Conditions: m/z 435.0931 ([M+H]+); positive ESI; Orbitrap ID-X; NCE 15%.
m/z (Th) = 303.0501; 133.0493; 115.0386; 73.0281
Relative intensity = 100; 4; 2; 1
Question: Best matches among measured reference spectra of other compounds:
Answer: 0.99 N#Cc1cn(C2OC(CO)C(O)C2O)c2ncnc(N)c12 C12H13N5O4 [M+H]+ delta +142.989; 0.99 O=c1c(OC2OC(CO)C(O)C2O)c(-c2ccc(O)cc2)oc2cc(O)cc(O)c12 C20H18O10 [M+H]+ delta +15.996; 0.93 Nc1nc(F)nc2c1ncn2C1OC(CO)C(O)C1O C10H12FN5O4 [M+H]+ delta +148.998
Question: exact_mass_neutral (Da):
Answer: 434.0849
Question: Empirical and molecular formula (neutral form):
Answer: C20H18O11
Question: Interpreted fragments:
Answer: 303.0501 C15H11O7+, 133.0493 C5H9O4+
Question: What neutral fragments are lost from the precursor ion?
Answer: C5H8O4 (an anhydropentose) to 303.0501
Question: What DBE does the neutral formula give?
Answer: 12
Question: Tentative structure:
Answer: O=c1c(OC2OC(CO)C(O)C2O)c(-c2ccc(O)c(O)c2)oc2cc(O)cc(O)c12
Question: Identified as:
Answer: Avicularin
